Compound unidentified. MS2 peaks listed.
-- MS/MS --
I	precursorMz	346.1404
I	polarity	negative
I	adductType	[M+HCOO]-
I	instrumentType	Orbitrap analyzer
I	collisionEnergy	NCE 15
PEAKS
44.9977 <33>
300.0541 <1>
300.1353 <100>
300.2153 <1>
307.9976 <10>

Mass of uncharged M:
301.1426
Precursor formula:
C17H20N3O5-
Peak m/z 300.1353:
C16H18N3O3-
Neutral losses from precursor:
CH2O2 (formic acid from the adduct) to 300.1353
Proposed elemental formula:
C16H19N3O3
Q: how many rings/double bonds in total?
9
What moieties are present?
amide; pyridine
Which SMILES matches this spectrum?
O=C(NCCn1cccc1)c1ccc(OC2CCOC2)nc1
